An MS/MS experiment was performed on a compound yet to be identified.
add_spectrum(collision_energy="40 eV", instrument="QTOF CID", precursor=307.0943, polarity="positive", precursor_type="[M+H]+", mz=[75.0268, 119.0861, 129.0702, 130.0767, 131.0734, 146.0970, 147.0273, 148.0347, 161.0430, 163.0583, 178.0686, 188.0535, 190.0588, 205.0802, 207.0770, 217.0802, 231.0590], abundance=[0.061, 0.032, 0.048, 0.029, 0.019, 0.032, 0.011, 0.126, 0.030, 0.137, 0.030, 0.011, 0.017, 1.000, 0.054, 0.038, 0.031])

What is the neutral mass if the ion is [M+H]+? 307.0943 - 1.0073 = 306.0870 Da.
64 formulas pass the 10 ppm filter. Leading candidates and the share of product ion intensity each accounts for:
C12H19FN2O2S2 -0.6 ppm, 95%
C10H13F3N6S -1.4 ppm, 100%
C15H18N2OS2 +3.2 ppm, 100%
C7H14F4N6OS -5.1 ppm, 97%
C9H12F2N6O4 -5.8 ppm, 96%
Equally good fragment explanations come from C15H18N2OS2 and C10H13F3N6S. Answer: C15H18N2OS2, with +3.2 ppm error and RDBE 8.
Identify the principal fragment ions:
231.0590 C12H11N2OS+, loss of C3H8S
217.0802 C12H13N2S+, loss of C3H6OS
205.0802 C11H13N2S+, loss of C4H6OS
75.0268 C3H7S+, loss of C12H12N2OS
Everything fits N-[5-methyl-4-(4-methylphenyl)-1,3-thiazol-2-yl]-3-(methylsulfanyl)propanamide, C15H18N2OS2, SMILES CSCCC(=O)Nc1nc(-c2ccc(C)cc2)c(C)s1.
